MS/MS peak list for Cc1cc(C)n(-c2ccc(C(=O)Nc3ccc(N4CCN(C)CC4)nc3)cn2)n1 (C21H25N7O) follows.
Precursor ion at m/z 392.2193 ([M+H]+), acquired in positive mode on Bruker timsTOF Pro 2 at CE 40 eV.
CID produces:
135.0788;3|137.0715;3|162.0670;7 [C8H8N3O+]|200.0821;7 [C11H10N3O+]|335.1618;100 [C18H19N6O+]|361.1757;9 [C20H21N6O+]
CCS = 198.3
